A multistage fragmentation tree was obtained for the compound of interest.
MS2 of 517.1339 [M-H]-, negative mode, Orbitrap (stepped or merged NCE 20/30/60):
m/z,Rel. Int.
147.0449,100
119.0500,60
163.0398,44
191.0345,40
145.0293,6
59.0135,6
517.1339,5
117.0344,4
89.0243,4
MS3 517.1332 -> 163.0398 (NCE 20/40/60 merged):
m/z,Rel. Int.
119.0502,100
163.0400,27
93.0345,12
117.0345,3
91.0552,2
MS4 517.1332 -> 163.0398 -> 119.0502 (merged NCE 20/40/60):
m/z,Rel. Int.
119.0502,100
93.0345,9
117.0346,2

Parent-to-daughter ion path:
C25H25O12- -(C16H18O9)-> C9H7O3- -(CO2)-> C8H7O-
Question: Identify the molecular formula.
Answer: C25H26O12
Question: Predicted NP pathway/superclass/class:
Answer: Terpenoids > Monoterpenoids
Question: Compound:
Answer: 10-O-Coumaroyl-10-O-deacetylasperuloside
Question: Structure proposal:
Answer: O=C(C=Cc1ccc(O)cc1)OCC1=CC2OC(=O)C3=COC(OC4OC(CO)C(O)C(O)C4O)C1C32
